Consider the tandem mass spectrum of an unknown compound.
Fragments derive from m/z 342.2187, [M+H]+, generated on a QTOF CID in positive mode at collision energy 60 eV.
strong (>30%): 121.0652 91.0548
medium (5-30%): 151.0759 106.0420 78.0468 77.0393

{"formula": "C20H27N3O2", "smiles": "COc1ccc(CNC2CCN(Cc3ccncc3)CC2)c(OC)c1"}
